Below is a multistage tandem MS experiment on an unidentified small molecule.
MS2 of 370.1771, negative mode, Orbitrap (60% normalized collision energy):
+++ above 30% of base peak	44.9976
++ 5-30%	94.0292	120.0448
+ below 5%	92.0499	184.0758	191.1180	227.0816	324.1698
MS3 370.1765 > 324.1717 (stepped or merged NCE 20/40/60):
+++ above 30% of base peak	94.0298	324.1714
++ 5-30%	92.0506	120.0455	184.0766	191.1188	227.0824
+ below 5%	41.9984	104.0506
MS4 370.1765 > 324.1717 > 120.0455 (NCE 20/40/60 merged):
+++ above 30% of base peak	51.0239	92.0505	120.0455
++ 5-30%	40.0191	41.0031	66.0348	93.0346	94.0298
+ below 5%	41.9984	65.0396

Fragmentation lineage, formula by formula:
C20H24N3O4- -(CH2O2)-> C19H22N3O2- -(C12H16N2O)-> C7H6NO-
ADDUCT	[M+HCOO]-
FORMULA	C19H23N3O2
SMILES	O=C(NCc1ccccc1)c1ccc(=O)n(CCN2CCCC2)c1
NAME	N-BENZYL-6-OXO-1-[2-(PYRROLIDIN-1-YL)ETHYL]-1,6-DIHYDROPYRIDINE-3-CARBOXAMIDE
